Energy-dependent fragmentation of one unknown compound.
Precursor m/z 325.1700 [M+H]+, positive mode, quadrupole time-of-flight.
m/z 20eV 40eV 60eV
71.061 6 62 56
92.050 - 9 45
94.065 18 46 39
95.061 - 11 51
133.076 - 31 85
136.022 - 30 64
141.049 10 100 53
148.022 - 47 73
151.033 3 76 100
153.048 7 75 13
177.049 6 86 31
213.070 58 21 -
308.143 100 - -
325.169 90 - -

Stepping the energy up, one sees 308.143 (C15H22N3O2S+) lose its lead to 151.033 (C7H7N2S+).
Base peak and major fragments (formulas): 308.143 C15H22N3O2S+, 213.070 C9H13N2O2S+, 177.049 C9H9N2S+, 153.048 C7H9N2S+, 151.033 C7H7N2S+, 141.049 C6H9N2S+, 133.076 C8H9N2+, 95.061 C5H7N2+. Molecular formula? C15H24N4O2S. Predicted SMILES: Cn1cc(S(=O)(=O)N2CC3CCC3(N)C2)c(C2CCCC2)n1.
